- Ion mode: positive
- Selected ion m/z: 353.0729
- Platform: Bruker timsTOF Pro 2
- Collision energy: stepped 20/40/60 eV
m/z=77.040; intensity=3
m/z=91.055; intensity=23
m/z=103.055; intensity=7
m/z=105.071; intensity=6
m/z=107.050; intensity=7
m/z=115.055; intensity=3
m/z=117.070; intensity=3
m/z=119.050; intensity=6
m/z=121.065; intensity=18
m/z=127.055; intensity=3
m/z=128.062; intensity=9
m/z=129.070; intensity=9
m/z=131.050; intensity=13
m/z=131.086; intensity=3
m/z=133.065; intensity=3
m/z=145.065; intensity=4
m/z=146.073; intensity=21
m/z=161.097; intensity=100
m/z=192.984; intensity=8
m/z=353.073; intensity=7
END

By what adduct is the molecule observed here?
[M+H]+
Proposed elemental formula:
C16H17ClN2O3S
Structure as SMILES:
COc1cccc(C2CC(N(C)C(=O)c3snc(O)c3Cl)C2)c1
